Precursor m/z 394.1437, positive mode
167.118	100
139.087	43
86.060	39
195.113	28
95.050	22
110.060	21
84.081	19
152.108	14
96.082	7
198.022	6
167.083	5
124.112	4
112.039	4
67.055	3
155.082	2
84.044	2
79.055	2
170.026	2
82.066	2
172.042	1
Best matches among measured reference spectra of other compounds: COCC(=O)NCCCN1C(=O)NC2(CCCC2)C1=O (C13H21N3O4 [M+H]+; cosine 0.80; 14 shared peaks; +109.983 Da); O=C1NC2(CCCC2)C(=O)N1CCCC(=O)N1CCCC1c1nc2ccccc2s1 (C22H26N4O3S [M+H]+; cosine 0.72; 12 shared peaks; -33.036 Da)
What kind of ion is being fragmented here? [M+H]+
Molecular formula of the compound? C18H23N3O5S
Identify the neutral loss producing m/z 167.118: C9H9NO4S
Canonical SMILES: CS(=O)(=O)c1cccc(NC(=O)CCCN2C(=O)NC3(CCCC3)C2=O)c1
Instrument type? Bruker timsTOF Pro 2
CE: 60 eV
CCS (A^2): 199.4
